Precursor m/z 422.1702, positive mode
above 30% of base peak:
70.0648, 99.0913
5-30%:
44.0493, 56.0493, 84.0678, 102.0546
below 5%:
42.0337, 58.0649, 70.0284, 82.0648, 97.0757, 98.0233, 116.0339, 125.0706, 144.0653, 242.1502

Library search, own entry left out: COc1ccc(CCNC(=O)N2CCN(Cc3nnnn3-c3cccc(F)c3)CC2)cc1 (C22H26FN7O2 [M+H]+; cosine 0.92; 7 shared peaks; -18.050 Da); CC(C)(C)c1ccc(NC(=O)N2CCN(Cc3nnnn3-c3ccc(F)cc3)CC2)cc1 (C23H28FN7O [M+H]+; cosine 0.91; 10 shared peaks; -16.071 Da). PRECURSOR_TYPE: [M+H]+. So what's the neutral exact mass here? 421.1629. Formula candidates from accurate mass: C18H24ClN7O3 (0.0 ppm), C11H23F4N9O2S (-0.5 ppm), C17H32N3O3PS2 (+1.6 ppm), C12H25F2N5O9 (+2.1 ppm), C18H27Cl2F2N5 (+4.2 ppm); 79 CHNOPSFCl formulas within 5 ppm. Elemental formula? C18H24ClN7O3. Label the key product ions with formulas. 102.0546 C4H8NO2+, 99.0913 C5H11N2+, 98.0233 C4H4NO2+, 84.0678 C4H8N2+, 82.0648 C5H8N+, 70.0648 C4H8N+, 56.0493 C3H6N+, 44.0493 C2H6N+. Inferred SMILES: CCOC(=O)CCNC(=O)N1CCN(Cc2nnnn2-c2ccc(Cl)cc2)CC1. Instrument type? Orbitrap ID-X. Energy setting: 60% (normalized).
